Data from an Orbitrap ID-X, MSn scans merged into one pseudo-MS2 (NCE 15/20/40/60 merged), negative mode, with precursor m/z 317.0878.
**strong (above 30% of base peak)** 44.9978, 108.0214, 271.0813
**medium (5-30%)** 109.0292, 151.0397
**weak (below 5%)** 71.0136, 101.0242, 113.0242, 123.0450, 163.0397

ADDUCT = [M+HCOO]-
FORMULA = C12H16O7
FRAGMENTS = 271.0813 C12H15O7-; 108.0214 C6H4O2-; 44.9978 CHO2-
RDBE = 5
SMILES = OCC1OC(Oc2ccc(O)cc2)C(O)C(O)C1O
REPORTED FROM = Arctostaphylos uva-ursi, Pyrus communis, Viburnum dilatatum and others
